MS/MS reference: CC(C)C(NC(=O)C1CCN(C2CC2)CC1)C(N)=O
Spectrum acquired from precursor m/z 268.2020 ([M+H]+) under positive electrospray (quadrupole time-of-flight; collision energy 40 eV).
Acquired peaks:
+ (below 5%)	79.054, 84.081, 94.066, 119.074, 132.081
++ (5-30%)	80.050, 82.065, 96.081, 134.097
+++ (above 30% of base peak)	124.112, 152.108
CCS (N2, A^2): 164.7
